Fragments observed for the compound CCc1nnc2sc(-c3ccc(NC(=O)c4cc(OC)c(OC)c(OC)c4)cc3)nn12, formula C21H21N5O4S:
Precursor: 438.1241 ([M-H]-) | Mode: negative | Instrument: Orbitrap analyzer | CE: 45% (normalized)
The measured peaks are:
(57.975 30)
(127.020 376)
(135.032 47)
(137.024 178)
(152.047 32)
(267.077 59)
(281.056 735)
(295.072 169)
(296.080 612)
(311.103 534)
(390.066 30)
(394.097 40)
(408.077 999)
(422.093 114)
(423.100 63)
(438.124 44)
